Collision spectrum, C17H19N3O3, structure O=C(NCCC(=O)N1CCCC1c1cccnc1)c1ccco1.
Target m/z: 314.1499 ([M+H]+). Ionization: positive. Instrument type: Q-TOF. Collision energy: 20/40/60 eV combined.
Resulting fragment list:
(80.0503, 9) C5H6N+; (95.0133, 100) C5H3O2+; (112.0399, 10) C5H6NO2+; (117.0578, 16) C8H7N+; (120.0813, 4) C8H10N+; (124.0399, 29) C6H6NO2+; (130.0657, 22) C9H8N+; (132.0814, 31) C9H10N+; (149.1082, 80) C9H13N2+; (166.0506, 34) C8H8NO3+; (203.1186, 23) C12H15N2O+; (314.1507, 63) C17H20N3O3+
